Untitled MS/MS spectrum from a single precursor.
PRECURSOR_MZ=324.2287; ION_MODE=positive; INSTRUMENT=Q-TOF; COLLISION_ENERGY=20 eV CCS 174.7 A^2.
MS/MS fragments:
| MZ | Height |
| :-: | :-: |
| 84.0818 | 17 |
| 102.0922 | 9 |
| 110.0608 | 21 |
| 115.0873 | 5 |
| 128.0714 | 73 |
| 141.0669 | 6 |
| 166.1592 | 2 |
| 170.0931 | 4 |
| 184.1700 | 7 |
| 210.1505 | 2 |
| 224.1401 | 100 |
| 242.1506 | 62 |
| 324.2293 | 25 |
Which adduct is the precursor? [M+H]+. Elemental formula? C17H29N3O3. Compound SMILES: O=C1CC(CNC(=O)N2CCC(OC3CCCCC3)CC2)CN1.
